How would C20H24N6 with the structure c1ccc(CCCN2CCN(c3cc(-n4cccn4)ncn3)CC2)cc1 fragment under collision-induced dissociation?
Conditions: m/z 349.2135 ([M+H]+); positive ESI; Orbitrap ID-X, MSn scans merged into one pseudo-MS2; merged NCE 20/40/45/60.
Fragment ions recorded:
|peak|m/z|intensidad|asignación|
|:---|:---|:---|:---|
|1|188.093|100|C9H10N5+|
|2|349.213|34|C20H25N6+|
|3|214.109|17|C11H12N5+|
|4|93.045|10||
|5|44.050|8|C2H6N+|
|6|118.040|6|C6H4N3+|
|7|161.082|6|C8H9N4+|
|8|91.054|6|C7H7+|
